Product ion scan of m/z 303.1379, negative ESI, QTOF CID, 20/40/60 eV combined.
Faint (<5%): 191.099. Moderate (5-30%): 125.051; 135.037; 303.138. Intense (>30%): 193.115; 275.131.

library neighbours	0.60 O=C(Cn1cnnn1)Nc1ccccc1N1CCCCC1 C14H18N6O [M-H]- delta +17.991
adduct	[M-H]-
formula	C14H17FN6O
smiles	O=C(Cn1cnnn1)Nc1cc(F)ccc1N1CCCCC1
